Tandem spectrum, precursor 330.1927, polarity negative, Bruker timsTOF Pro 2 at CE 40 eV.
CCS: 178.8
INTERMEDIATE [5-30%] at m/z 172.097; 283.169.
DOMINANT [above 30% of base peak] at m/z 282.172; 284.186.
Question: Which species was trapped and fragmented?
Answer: [M+HCOO]-
Question: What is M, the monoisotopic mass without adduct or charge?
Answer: 285.1940
Question: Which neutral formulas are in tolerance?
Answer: C15H27NO4 (+1.7 ppm), C16H23N5 (-3.0 ppm), C16H28FNS (+6.5 ppm), C13H24FN5O (-7.0 ppm), C8H24FN7O3 (+7.1 ppm); 6 CHNOPSFCl formulas within 10 ppm
Question: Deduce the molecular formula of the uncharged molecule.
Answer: C15H27NO4
Question: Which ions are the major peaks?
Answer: 284.186 C15H26NO4-; 172.097 C8H14NO3-
Question: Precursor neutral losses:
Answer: CH2O2 (formic acid from the adduct) to 284.186
Question: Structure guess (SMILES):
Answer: COCC1(C(=O)NC2CCCCCC2O)CCOCC1
